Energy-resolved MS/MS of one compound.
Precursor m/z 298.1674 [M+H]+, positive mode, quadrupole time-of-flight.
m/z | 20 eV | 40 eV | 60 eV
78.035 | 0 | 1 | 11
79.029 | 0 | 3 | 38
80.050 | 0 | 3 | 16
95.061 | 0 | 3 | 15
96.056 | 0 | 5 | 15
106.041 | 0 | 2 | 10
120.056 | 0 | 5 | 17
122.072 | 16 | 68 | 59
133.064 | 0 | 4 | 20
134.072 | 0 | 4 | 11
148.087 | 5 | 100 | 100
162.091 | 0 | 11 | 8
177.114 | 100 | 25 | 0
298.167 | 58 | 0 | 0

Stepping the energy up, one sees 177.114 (C9H13N4+) lose its lead to 148.087 (C8H10N3+).
1. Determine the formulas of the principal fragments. 177.114 C9H13N4+, 162.091 C10H12NO+, 148.087 C8H10N3+, 134.072 C7H8N3+, 122.072 C6H8N3+, 120.056 C6H6N3+, 106.041 C5H4N3+, 96.056 C4H6N3+
2. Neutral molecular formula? C16H19N5O
3. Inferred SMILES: O=C(CN1CCN(c2ncccn2)CC1)Nc1ccccc1
4. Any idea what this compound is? N-phenyl-2-[4-(pyrimidin-2-yl)piperazin-1-yl]acetamide
